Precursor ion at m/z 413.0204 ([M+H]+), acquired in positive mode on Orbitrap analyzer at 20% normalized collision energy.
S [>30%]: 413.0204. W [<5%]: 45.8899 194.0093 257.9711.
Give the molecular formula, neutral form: C17H17ClN2O2S3. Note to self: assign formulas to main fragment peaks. 257.9711 C9H8NO2S3+. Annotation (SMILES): Cc1csc(-c2cc(S(=O)(=O)NCCc3ccc(Cl)cc3)c(C)s2)n1.
